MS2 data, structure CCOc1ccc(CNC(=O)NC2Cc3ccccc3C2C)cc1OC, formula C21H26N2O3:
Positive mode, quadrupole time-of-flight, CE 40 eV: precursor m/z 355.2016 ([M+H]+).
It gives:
strong (>30%): 137.0605
medium (5-30%): 165.0920 122.0369
weak (<5%): 94.0423 131.0862
Ion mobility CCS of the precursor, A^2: 186.2
